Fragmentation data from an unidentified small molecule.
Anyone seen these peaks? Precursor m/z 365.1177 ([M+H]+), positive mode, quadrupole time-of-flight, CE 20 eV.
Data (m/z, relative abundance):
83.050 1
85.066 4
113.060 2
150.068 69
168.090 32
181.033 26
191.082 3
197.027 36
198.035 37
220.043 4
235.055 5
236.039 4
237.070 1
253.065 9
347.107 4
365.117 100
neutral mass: 364.1093
precursor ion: C17H21N2O5S+
fragments: 347.107 C17H19N2O4S+, 253.065 C11H13N2O3S+, 235.055 C11H11N2O2S+, 197.027 C9H9O3S+, 181.033 C9H9O2S+, 168.090 C8H12N2O2+, 150.068 C9H10O2+, 85.066 C5H9O+
neutral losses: H2O (water) to 347.107
formula: C17H20N2O5S
rdbe: 9
groups: benzene ring
smiles: O=S(Cc1noc(C2CCOCC2)n1)c1ccc2c(c1)OCCCO2
